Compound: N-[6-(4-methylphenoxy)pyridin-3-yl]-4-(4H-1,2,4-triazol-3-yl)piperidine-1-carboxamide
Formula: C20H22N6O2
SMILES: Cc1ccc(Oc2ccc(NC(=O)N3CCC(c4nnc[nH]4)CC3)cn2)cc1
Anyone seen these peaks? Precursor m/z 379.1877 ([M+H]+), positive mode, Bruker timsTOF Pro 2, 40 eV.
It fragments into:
136.0878,12 = C7H10N3+
151.0985,2 = C7H11N4+
153.1140,10 = C7H13N4+
179.0938,5 = C8H11N4O+
201.1030,5 = C12H13N2O+
227.0819,100 = C13H11N2O2+
CCS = 204.4
